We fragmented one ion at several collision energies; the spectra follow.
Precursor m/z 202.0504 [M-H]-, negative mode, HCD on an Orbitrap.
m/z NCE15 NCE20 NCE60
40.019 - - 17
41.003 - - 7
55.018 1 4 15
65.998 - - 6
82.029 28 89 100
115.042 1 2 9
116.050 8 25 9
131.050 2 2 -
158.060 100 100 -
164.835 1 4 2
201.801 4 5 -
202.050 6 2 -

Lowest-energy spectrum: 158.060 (C10H8NO-) on top. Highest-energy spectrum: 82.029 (C4H4NO-) on top.
What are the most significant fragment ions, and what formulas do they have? 158.060 C10H8NO-, 116.050 C8H6N-, 82.029 C4H4NO-
Anyone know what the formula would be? C11H9NO3
Can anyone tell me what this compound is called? 5-Methyl-3-phenylisoxazole-4-carboxylic acid
Connectivity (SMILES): Cc1onc(-c2ccccc2)c1C(=O)O
